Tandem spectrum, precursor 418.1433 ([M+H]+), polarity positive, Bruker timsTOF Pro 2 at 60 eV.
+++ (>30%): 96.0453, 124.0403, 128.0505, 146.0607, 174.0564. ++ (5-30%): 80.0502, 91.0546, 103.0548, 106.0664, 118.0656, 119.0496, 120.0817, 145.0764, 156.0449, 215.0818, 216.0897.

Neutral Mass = 417.1358
Precursor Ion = C20H24N3O5S+
Fragments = 215.0818 C12H11N2O2+; 124.0403 C6H6NO2+; 120.0817 C8H10N+; 118.0656 C8H8N+; 96.0453 C5H6NO+
Formula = C20H23N3O5S
Rdbe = 11
Groups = amide, alcohol, sulfonamide, benzene ring, pyrrolidine
Smiles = C12C(O)C3CC(CN1S(=O)(=O)c1cccc(NC(=O)c4oc(C)nc4C)c1)C2C3
